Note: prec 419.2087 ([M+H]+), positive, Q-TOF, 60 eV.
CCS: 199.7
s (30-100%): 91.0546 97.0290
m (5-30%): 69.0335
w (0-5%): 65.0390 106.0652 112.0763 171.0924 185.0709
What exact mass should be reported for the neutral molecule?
418.2005
Identify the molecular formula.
C24H26N4O3
What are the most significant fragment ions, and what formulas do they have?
112.0763 C6H10NO+, 106.0652 C7H8N+, 97.0290 C5H5O2+, 91.0546 C7H7+, 69.0335 C4H5O+
Structure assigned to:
2-{1-[(2S,3S)-2-(1-benzyl-1H-pyrazol-4-yl)oxolan-3-yl]-N-methylformamido}-N-phenylacetamide
Structure, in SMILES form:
O=C(CN(C)C(=O)C1CCOC1c1cnn(Cc2ccccc2)c1)Nc1ccccc1
